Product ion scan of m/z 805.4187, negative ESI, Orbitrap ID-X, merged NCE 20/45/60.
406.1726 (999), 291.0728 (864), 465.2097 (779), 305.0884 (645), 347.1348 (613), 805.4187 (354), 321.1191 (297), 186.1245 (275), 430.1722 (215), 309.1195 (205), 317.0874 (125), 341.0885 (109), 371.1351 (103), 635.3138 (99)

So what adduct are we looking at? [M-H]-
What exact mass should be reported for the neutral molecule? 806.4291
Give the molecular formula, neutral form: C42H56F2N8O6
Exercise: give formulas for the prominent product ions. 186.1245 C8H16N3O2-
Class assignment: Amino acids, peptides, and analogues
SMILES: CCC(NC(=O)C(C)NC)C(=O)N1CC(O)CC1Cc1c(-c2[nH]c3cc(F)ccc3c2CC2CC(O)CN2C(=O)C(CC)NC(=O)C(C)NC)[nH]c2cc(F)ccc12
Name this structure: Birinapant
